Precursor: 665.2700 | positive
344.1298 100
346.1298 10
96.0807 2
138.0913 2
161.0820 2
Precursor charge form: [2M+Na]+
Molecular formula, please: C17H23NO3S
Main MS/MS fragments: 344.1298 C17H23NNaO3S+
Degrees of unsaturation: 7
In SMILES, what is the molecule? c1(C(C)(C)C)cnc(CS(=O)(=O)c2ccc(C(C)C)cc2)o1
Instrument: Bruker timsTOF Pro 2
CE: 60 eV
CCS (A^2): 272.6
